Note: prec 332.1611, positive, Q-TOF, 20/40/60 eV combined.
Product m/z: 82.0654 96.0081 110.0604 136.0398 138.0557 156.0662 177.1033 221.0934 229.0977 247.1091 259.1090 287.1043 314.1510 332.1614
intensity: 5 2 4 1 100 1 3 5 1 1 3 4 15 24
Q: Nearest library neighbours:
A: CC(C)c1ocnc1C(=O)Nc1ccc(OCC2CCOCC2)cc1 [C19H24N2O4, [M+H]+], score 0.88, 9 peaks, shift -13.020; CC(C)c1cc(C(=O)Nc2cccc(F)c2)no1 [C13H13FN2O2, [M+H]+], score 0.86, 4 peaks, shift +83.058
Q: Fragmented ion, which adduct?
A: [M+H]+
Q: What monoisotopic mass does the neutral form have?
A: 331.1532
Q: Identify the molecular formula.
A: C17H21N3O4
Q: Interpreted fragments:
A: 314.1510 C17H20N3O3+; 287.1043 C15H15N2O4+; 259.1090 C14H15N2O3+; 221.0934 C11H13N2O3+; 177.1033 C10H13N2O+; 138.0557 C7H8NO2+; 110.0604 C6H8NO+; 82.0654 C5H8N+
Q: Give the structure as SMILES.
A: CCNC(=O)COc1cccc(NC(=O)c2ncoc2C(C)C)c1
